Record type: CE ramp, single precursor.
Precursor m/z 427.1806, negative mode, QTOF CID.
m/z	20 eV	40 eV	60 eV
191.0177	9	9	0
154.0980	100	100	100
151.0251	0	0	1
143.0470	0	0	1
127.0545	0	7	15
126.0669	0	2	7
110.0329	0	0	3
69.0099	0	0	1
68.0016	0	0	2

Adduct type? [M-H]-
Fragmentation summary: 154.0980 C7H12N3O-
What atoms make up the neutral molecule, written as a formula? C22H28N4O3S
Candidate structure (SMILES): CCN(CC)Cc1nc(C2(NS(=O)(=O)c3cccc4ccccc34)CCCC2)no1
